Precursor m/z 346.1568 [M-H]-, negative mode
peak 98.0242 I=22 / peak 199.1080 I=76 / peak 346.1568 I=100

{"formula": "C18H22FN3O3", "smiles": "CC(=O)NC(Cc1c[nH]c2cc(F)ccc12)C(=O)N1CCC(CO)C1", "instrument": "Orbitrap ID-X", "collision_energy": "20% (normalized)"}
